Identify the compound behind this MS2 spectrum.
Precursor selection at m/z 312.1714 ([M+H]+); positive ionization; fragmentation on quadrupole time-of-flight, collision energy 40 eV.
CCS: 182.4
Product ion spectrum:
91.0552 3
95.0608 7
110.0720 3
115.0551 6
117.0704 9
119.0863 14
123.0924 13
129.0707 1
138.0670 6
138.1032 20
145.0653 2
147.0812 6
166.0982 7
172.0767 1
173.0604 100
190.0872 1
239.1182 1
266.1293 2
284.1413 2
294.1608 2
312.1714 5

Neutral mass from [M+H]+: 312.1714 - 1.0073 = 311.1641 Da.
We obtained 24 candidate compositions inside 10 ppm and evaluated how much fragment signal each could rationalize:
C18H21N3O2 +2.4 ppm, 100%
C13H22ClN7 +5.1 ppm, 98%
C11H18FN9O +7.4 ppm, 100%
Candidate C18H21N3O2 preferred (+2.4 ppm, RDBE 10); candidates such as C11H18FN9O achieve the same coverage only with more heteroatom kinds.
Key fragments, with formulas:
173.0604 C11H9O2+, loss of C7H13N3
166.0982 C8H12N3O+, loss of C10H10O
138.1032 C7H12N3+, loss of C11H10O2
138.0670 C6H8N3O+, loss of C12H14O
123.0924 C7H11N2+, loss of C11H11NO2
119.0863 C9H11+, loss of C9H11N3O2
117.0704 C9H9+, loss of C9H13N3O2
115.0551 C9H7+, loss of C9H15N3O2
95.0608 C5H7N2+, loss of C13H15NO2
Annotation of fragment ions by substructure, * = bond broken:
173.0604 *C(=O)c1oc2c(C)cccc2c1C
166.0982 *C(=O)Nc1c(C)nn(CC)c1C
138.1032 *Nc1c(C)nn(CC)c1C
138.0670 *C(=O)Nc1c(C)nn(*)c1C
Answer: N-(1-ethyl-3,5-dimethyl-1H-pyrazol-4-yl)-3,7-dimethyl-1-benzofuran-2-carboxamide; C18H21N3O2; CCn1nc(C)c(NC(=O)c2oc3c(C)cccc3c2C)c1C
